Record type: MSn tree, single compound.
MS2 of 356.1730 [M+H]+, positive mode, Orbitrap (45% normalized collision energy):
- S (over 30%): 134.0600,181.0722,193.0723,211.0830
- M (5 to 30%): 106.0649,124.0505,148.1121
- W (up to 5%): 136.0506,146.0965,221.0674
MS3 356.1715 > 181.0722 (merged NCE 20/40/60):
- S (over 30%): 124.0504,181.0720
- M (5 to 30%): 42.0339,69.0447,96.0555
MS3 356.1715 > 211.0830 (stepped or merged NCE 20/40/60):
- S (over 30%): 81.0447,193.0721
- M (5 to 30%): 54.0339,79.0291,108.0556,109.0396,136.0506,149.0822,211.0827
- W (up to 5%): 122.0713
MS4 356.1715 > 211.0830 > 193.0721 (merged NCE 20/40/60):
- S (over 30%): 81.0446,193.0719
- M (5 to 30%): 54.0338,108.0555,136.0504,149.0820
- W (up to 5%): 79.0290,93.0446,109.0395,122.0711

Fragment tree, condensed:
C18H22N5O3+ -(C11H13NO)-> C7H9N4O2+
Formula: C18H21N5O3
Smiles: n1(C)c(=O)c2c(ncn2CC(=O)Nc2ccc(C(C)C)cc2)n(C)c1=O
